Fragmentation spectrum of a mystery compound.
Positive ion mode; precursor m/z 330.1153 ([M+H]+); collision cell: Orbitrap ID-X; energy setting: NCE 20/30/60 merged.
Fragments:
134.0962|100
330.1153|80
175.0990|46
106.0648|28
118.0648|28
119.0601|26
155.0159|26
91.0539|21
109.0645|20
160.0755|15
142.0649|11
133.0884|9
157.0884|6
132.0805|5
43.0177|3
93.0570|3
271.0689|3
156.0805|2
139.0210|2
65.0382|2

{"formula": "C18H19NO3S", "groups": "amide; benzene ring", "smiles": "Cc1ccc(S(=O)(=O)CC(=O)N2c3ccccc3CC2C)cc1"}
